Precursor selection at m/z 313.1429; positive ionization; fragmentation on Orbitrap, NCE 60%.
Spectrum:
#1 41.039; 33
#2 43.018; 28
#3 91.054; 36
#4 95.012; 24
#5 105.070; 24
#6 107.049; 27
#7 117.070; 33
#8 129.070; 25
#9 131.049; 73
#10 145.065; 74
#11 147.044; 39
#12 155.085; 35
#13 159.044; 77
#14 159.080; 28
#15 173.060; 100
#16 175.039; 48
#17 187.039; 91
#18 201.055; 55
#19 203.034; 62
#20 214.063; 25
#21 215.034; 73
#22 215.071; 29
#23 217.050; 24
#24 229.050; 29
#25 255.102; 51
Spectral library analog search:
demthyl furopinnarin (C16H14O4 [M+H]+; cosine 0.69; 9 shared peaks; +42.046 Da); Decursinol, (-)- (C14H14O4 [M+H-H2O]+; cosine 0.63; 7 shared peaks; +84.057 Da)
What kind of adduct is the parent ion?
[M+H]+
Neutral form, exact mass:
312.1362
Chemical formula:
C19H20O4
Any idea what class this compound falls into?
Coumarins and derivatives / Pyranocoumarins
Resolved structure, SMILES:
O=c1ccc2c(O)c3c(c(C(C)(C)C=C)c2o1)OC(C)(C)C=C3
Best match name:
nor-Dentatin
Exam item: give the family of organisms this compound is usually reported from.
Rutaceae
